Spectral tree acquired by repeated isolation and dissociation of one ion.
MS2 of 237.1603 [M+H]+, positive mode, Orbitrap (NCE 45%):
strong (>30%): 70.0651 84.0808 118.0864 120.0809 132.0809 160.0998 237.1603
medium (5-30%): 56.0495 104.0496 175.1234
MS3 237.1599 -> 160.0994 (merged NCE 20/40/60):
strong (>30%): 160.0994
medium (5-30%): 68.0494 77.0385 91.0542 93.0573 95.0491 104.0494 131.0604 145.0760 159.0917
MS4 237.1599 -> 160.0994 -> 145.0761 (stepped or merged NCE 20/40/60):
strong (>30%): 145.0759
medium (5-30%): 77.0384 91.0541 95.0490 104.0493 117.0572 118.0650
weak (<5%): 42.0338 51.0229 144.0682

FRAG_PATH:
C13H21N2O2+ -(C3H9O2)-> C10H12N2+ -(CH3)-> C9H9N2+
Formula: C13H20N2O2
Smiles: OCC(O)CN1CCN(c2ccccc2)CC1
